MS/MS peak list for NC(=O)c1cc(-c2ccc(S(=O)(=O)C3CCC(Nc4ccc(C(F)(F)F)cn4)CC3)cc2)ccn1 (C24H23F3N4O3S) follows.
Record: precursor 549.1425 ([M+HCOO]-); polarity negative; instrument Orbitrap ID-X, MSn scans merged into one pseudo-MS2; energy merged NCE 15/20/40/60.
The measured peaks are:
#mass  abundance  Annotation
44.998  0.07
161.033  0.03
170.061  0.14
197.071  0.33
213.066  0.57
261.033  0.95
439.174  0.08
503.135  1.00  C24H22F3N4O3S-
549.141  0.02
